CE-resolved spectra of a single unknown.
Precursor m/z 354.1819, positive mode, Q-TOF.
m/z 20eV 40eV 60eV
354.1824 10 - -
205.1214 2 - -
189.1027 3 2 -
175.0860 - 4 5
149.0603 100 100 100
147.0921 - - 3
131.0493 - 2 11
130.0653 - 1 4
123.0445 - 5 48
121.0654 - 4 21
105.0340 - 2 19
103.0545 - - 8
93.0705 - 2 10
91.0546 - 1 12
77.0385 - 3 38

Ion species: [M+H]+
What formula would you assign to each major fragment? 149.0603 C9H9O2+, 131.0493 C9H7O+, 123.0445 C7H7O2+, 121.0654 C8H9O+, 105.0340 C7H5O+, 93.0705 C7H9+, 91.0546 C7H7+, 77.0385 C6H5+
Q: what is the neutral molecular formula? C20H23N3O3
Name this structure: (4S,5R)-4-({[(2,3-dihydro-1,4-benzodioxin-6-yl)methyl]amino}methyl)-1-methyl-5-(pyridin-4-yl)pyrrolidin-2-one
Top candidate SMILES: CN1C(=O)CC(CNCc2ccc3c(c2)OCCO3)C1c1ccncc1
